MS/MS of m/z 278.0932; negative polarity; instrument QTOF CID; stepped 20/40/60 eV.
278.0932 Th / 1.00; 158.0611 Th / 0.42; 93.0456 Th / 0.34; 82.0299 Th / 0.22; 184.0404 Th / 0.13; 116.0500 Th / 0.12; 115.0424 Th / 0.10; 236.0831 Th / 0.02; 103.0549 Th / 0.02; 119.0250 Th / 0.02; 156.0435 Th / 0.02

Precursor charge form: [M-H]-. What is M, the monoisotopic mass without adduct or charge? 279.1008. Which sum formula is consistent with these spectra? C16H13N3O2. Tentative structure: Cc1onc(-c2ccccc2)c1C(=O)Nc1ccncc1.
